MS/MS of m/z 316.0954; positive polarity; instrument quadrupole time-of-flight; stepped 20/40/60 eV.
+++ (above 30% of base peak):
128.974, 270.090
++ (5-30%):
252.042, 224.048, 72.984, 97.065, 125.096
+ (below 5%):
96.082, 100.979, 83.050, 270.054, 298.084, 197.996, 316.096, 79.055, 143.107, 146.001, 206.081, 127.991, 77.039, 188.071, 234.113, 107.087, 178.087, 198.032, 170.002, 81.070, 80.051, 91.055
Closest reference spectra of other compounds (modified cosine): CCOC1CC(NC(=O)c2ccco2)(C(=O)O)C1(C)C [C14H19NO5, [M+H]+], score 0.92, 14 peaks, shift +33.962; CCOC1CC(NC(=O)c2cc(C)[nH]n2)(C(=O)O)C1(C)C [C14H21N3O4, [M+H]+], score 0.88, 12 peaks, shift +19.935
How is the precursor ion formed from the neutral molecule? [M+H]+
Suggest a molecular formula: C14H18ClNO5
Degree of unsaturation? 6
Suggested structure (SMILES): CCOC1CC(NC(=O)c2ccc(Cl)o2)(C(=O)O)C1(C)C
